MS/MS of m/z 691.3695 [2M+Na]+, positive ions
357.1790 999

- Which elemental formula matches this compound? C18H26N2O4
- Annotated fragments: 357.1790 C18H26N2NaO4+
- Which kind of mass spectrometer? Bruker timsTOF Pro 2
- Energy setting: 20/40/60 eV combined
- Collision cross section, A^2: 258.0
